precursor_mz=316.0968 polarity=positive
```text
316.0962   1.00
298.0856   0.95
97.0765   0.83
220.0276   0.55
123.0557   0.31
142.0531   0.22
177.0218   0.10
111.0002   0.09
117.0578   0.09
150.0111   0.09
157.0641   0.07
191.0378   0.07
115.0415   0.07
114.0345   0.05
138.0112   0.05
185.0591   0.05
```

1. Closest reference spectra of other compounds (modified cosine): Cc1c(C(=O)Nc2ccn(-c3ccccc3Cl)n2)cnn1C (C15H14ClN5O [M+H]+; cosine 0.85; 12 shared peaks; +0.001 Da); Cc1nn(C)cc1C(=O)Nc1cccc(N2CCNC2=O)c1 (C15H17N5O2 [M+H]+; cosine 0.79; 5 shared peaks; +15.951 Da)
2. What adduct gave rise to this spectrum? [M+H]+
3. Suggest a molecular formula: C15H14ClN5O
4. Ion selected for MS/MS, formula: C15H15ClN5O+
5. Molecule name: N-[1-(2-chlorophenyl)-1H-pyrazol-3-yl]-1,3-dimethyl-1H-pyrazole-5-carboxamide
6. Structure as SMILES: Cc1cc(C(=O)Nc2ccn(-c3ccccc3Cl)n2)n(C)n1
7. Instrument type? Bruker timsTOF Pro 2
8. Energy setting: 20/40/60 eV combined
9. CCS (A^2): 169.0
